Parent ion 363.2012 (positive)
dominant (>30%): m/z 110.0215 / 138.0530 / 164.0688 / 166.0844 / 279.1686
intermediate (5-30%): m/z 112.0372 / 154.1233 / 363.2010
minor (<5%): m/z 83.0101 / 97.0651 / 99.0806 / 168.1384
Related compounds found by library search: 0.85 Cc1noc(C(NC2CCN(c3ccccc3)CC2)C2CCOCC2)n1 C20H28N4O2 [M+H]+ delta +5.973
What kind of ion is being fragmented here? [M+H]+
Which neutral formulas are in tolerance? C16H25F3N4O2 (+2.7 ppm), C19H24F2N4O (+5.8 ppm), C15H29F3O6 (+6.4 ppm), C21H25F3N2 (-8.4 ppm), C15H31N4O2PS (+9.4 ppm); 45 CHNOPSFCl formulas within 10 ppm
Neutral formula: C16H25F3N4O2
What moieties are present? secondary amine; tertiary amine; piperidine; trifluoromethyl
Q: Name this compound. N-[(3-methyl-1,2,4-oxadiazol-5-yl)(oxan-4-yl)methyl]-1-(2,2,2-trifluoroethyl)piperidin-4-amine
Best-matching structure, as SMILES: Cc1noc(C(NC2CCN(CC(F)(F)F)CC2)C2CCOCC2)n1
Instrument: Bruker timsTOF Pro 2
Energy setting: stepped 20/40/60 eV
Collision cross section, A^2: 177.7
